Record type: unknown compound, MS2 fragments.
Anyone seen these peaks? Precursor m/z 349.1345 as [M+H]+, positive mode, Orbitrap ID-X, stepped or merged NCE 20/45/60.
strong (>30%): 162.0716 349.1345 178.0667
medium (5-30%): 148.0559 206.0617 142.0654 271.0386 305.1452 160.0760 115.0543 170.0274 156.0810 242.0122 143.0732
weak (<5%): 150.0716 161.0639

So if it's [M+H]+, the molecule itself is 349.1345 - 1.0073 = 348.1272 Da.
Of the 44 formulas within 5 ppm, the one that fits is C21H17FN2O2 (-0.5 ppm, RDBE 14).
Which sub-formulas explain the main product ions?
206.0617 C11H9FNO2+, loss of C10H9N
178.0667 C10H9FNO+, loss of C11H9NO
162.0716 C10H9FN+, loss of C11H9NO2
148.0559 C9H7FN+, loss of C12H11NO2
142.0654 C10H8N+, loss of C11H10FNO2
Cleaved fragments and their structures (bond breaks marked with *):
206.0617 *c1c(C)n(CC(=O)O)c2ccc(F)cc12
148.0559 *c1c(C)n(*)c2ccc(F)cc12
142.0654 *Cc1ccc2ccccc2n1
All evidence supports C21H17FN2O2 with the connectivity Cc1c(Cc2ccc3ccccc3n2)c2cc(F)ccc2n1CC(=O)O.
